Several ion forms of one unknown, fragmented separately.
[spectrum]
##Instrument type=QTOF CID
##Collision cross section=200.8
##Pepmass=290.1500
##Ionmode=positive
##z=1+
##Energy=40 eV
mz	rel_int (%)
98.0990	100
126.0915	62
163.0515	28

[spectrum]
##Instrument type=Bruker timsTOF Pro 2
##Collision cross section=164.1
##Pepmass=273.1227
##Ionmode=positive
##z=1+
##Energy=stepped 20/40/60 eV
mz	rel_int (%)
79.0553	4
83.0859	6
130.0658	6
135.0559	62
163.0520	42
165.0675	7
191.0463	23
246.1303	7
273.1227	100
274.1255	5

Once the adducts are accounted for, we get 289.1427 from 290.1500 as [M+H]+; 289.1420 from 273.1227 as [M+H-NH3]+.
{"formula": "C15H19N3O3", "fragments": "from the [M+H-NH3]+ precursor, 191.0463 C9H7N2O3+, 165.0675 C8H9N2O2+, 163.0520 C8H7N2O2+, 135.0559 C7H7N2O+, 130.0658 C9H8N+", "smiles": "NC1CCCC(C(=O)Nc2ccc3c(c2)OCC(=O)N3)C1", "name": "3-amino-N-(3-oxo-3,4-dihydro-2H-1,4-benzoxazin-7-yl)cyclohexane-1-carboxamide"}
